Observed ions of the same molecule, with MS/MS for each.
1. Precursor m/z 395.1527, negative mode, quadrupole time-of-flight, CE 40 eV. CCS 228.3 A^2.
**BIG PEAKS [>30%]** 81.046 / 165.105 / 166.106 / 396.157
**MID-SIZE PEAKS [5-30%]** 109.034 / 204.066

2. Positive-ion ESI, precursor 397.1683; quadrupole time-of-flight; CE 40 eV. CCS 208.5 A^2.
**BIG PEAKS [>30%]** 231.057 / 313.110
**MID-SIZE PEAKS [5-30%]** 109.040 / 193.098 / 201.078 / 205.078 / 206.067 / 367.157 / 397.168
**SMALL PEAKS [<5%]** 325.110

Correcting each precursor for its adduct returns 396.1600 from 395.1527 as [M-H]-; 396.1610 from 397.1683 as [M+H]+.
1. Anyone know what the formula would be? C21H21FN4O3
2. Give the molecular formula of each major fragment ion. from the [M+H]+ precursor, 367.157 C20H20FN4O2+, 325.110 C17H14FN4O2+, 313.110 C16H14FN4O2+, 231.057 C12H8FN2O2+, 205.078 C11H10FN2O+
3. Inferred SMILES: Cc1c(C(=O)Nc2ccc(Oc3ccc(F)cc3)nc2)cnn1C1CCOCC1
